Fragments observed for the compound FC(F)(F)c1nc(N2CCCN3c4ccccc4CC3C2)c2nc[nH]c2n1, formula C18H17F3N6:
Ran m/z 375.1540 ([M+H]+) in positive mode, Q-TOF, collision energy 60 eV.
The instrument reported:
78.015 22
91.054 26 C7H7+
117.057 32
118.065 47 C8H8N+
130.065 59 C9H8N+
131.073 51
144.081 99 C10H10N+
146.097 69 C10H12N+
169.032 25 C6H3F2N4+
196.044 89 C7H4F2N5+
216.050 100 C7H5F3N5+
230.065 27 C8H7F3N5+
